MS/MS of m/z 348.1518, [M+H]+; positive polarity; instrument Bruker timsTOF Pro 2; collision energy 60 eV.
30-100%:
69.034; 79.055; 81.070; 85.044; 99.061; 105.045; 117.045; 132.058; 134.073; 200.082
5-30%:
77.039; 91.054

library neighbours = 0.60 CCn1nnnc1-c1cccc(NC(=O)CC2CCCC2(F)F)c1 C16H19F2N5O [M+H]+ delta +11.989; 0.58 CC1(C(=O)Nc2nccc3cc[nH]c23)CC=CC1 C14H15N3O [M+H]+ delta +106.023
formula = C18H19F2N3O2
fragments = 117.045 C7H5N2+, 85.044 C5H6F+, 81.070 C6H9+, 77.039 C6H5+, 69.034 C4H5O+
groups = amide, benzene ring
smiles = O=C(CC1CCCC1(F)F)Nc1cccc(-c2noc(C3CC3)n2)c1
